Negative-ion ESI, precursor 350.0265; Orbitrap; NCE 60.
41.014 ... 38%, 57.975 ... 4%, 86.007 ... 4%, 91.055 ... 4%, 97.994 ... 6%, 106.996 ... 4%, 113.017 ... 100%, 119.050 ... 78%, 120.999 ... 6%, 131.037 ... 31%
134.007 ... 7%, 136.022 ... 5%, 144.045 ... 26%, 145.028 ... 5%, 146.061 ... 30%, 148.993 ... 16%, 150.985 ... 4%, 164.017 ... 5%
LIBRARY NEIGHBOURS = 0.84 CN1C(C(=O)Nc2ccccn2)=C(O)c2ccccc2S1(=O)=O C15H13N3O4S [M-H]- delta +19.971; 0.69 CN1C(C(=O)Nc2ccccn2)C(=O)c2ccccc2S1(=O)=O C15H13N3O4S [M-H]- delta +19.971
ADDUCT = [M-H]-
NEUTRAL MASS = 351.0347
CANDIDATE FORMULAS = C11H17ClF3NO2S2 (-1.0 ppm), C16H14ClNO4S (+1.6 ppm), C15H14NO5PS (+2.1 ppm), C14H13N3O4S2 (-2.8 ppm); 59 CHNOPSFCl formulas within 5 ppm
FORMULA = C14H13N3O4S2
FRAGMENTS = 164.017 C8H6NOS-; 148.993 C7H3NOS-; 146.061 C9H8NO-; 131.037 C8H5NO-; 120.999 C6H3NS-; 119.050 C8H7O-; 113.017 C4H5N2S-; 97.994 C3H2N2S-
CLASS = Benzothiazines
GROUPS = amide, sulfonamide, benzene ring, thiazole
SMILES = Cc1cnc(NC(=O)C2=C(O)c3ccccc3S(=O)(=O)N2C)s1
NAME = meloxicam
